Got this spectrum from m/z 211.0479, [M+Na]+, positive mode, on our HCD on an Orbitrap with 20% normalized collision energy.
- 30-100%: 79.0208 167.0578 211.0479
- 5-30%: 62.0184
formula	C10H8N2O2
fragments	167.0578 C9H8N2Na+
smiles	O=C(O)c1cnc(-c2ccccc2)[nH]1
